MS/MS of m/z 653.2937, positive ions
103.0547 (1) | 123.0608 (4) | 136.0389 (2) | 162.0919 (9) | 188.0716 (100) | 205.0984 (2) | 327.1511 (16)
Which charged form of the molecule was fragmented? [2M+H]+. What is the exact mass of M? 326.1431. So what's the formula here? C19H19FN2O2. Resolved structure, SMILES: O=C(NCCc1cccc(F)c1)c1ccc(N2CCCC2=O)cc1. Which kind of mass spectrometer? Bruker timsTOF Pro 2. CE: 60 eV. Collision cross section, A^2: 247.8.
